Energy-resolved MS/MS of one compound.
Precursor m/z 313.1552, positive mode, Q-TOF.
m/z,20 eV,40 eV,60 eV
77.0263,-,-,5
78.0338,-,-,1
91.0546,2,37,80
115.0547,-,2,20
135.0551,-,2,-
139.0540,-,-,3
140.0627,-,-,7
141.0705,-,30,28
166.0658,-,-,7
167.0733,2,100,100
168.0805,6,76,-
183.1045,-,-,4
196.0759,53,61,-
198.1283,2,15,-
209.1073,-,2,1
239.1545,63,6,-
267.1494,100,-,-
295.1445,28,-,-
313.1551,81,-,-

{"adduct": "[M+H]+", "formula": "C18H20N2O3", "smiles": "CCC(Cc1ccccc1)N(C)C(=O)c1ccnc(C(=O)O)c1", "name": "4-[methyl(1-phenylbutan-2-yl)carbamoyl]pyridine-2-carboxylic acid"}
